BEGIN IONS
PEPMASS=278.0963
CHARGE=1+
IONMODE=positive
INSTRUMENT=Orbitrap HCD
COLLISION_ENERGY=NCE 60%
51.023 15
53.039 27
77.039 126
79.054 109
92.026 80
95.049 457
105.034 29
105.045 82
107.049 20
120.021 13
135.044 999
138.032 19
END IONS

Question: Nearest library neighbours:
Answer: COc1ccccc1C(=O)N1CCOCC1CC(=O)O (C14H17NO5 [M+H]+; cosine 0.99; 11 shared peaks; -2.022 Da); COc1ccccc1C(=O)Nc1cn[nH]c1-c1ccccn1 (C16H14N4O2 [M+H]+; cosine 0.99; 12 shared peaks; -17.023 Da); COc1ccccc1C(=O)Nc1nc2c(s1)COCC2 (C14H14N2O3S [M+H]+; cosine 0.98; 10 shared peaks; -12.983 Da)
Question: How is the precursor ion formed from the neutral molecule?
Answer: [M+H]+
Question: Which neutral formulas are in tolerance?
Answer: C13H12F5N (+0.1 ppm), C13H15N3O2S (+1.9 ppm), C10H16FN3O3S (-2.2 ppm), C10H13F6NO (-4.0 ppm); 18 CHNOPSFCl formulas within 5 ppm
Question: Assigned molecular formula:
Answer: C13H15N3O2S
Question: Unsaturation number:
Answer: 8
Question: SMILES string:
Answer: CCCc1nnc(NC(=O)c2ccccc2OC)s1
